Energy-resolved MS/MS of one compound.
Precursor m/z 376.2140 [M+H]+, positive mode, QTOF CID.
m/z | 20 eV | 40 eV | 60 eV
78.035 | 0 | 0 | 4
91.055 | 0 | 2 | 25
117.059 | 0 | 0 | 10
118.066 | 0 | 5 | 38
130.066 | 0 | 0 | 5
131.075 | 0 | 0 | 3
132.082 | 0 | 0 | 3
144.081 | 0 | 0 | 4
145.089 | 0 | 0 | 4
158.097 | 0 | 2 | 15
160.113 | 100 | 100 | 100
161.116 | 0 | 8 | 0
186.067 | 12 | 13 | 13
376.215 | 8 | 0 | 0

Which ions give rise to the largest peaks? 186.067 C10H8N3O+, 160.113 C11H14N+, 158.097 C11H12N+, 118.066 C8H8N+, 91.055 C7H7+. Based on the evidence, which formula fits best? C22H25N5O. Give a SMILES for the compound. Cc1c(C(=O)N(C)Cc2ccccc2N2CCCC2)cnn1-c1ccccn1. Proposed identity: N,5-dimethyl-1-(pyridin-2-yl)-N-{[2-(pyrrolidin-1-yl)phenyl]methyl}-1H-pyrazole-4-carboxamide.
